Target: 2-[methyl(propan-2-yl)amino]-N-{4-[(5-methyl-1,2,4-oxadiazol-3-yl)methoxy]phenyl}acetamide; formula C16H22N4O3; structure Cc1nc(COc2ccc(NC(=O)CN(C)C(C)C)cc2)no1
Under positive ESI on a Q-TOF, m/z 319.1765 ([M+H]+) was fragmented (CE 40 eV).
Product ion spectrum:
86.096 100 C5H12N+
206.093 10 C10H12N3O2+
164.082 3 C8H10N3O+
Ion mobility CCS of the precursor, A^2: 182.9
